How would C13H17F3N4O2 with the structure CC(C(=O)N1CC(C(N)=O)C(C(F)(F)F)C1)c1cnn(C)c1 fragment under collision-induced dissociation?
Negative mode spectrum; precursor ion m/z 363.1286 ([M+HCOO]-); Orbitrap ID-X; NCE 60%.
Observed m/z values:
**STRONG (above 30% of base peak)** 44.9977
**MEDIUM (5-30%)** 41.9981 [CNO-] 92.0137 [C5H2NO-] 121.0402 [C6H5N2O-]
**WEAK (below 5%)** 65.0028 [C4HO-] 112.0199 [C5H3FNO-] 122.0243 [C6H4NO2-] 152.0823 [C7H10N3O-]
